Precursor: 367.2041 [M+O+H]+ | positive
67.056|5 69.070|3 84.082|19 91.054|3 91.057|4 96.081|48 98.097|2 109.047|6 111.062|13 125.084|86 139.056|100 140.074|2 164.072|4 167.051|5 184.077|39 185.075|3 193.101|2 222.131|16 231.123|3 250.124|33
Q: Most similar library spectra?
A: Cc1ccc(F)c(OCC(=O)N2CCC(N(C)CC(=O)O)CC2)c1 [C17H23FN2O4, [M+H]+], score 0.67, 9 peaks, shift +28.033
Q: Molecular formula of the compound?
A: C19H27FN2O3
Q: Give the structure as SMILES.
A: COC1CCN(C2CCCC2NC(=O)COc2cc(C)ccc2F)C1
Q: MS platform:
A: Bruker timsTOF Pro 2
Q: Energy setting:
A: 40 eV
Q: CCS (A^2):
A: 190.4
